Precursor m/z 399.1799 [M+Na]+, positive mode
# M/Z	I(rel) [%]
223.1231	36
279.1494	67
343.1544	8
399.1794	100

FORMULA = C22H24N4O2
PRECURSOR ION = C22H24N4NaO2+
FRAGMENTS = 343.1544 C21H19N4O+; 279.1494 C18H19N2O+; 223.1231 C15H15N2+
SMILES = CCc1nc(CN2CC(C)C(=O)N(Cc3ccccc3)c3ccccc32)no1
NAME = 1-benzyl-5-[(5-ethyl-1,2,4-oxadiazol-3-yl)methyl]-3-methyl-2,3,4,5-tetrahydro-1H-1,5-benzodiazepin-2-one
INSTRUMENT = Bruker timsTOF Pro 2
COLLISION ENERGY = 20 eV
CCS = 188.0
